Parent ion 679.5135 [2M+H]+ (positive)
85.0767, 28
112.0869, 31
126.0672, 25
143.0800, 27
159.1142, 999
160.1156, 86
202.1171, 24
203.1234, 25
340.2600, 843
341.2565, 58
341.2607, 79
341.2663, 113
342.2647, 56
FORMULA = C18H33N3O3
FRAGMENTS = 340.2600 C18H34N3O3+; 159.1142 C7H15N2O2+; 112.0869 C5H10N3+
SMILES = C1CC(NC(=O)N2CCN(C(=O)COC)CC2)CCC1(CC)CC
INSTRUMENT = Bruker timsTOF Pro 2
COLLISION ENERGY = stepped 20/40/60 eV
